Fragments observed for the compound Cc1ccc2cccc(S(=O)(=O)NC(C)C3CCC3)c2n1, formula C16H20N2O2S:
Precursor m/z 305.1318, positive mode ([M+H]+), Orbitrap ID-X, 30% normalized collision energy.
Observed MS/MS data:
55.0540, 29 <C4H7+>; 83.0852, 12 <C6H11+>; 142.0648, 32 <C10H8N+>; 160.0754, 3; 206.0267, 100 <C10H8NO2S+>; 223.0534, 52 <C10H11N2O2S+>; 224.0376, 2; 305.1317, 2 <C16H21N2O2S+>
